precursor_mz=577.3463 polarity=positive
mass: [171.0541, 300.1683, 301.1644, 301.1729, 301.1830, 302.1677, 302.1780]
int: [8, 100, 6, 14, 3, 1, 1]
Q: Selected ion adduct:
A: [2M+Na]+
Q: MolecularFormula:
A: C15H23N3O2
Q: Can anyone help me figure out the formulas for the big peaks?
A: 300.1683 C15H23N3NaO2+, 171.0541 C10H7N2O+
Q: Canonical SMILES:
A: CCC1(C)CN(C(=O)NCc2cccc(C)n2)CCO1
Q: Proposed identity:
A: 2-ethyl-2-methyl-N-[(6-methylpyridin-2-yl)methyl]morpholine-4-carboxamide
Q: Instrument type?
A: Bruker timsTOF Pro 2
Q: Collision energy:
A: 40 eV
Q: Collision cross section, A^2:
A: 240.1
